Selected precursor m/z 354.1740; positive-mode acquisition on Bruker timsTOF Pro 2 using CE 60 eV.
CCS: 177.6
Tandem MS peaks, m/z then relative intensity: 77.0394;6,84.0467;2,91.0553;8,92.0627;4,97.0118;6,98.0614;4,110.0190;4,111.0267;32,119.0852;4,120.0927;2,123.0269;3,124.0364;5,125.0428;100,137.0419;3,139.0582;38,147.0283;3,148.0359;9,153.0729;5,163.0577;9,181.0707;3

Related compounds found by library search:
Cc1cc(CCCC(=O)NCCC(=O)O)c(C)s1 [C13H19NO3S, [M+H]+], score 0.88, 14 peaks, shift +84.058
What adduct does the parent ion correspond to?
[M+H]+
What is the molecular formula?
C18H27NO4S
What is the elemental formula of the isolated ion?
C18H28NO4S+
What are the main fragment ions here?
139.0582 C8H11S+, 125.0428 C7H9S+, 111.0267 C6H7S+
Anyone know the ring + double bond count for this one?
6
Proposed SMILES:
Cc1cc(CCCC(=O)N(CCC(=O)O)C2CCOCC2)c(C)s1
Substance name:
3-[4-(2,5-dimethylthiophen-3-yl)-N-(oxan-4-yl)butanamido]propanoic acid
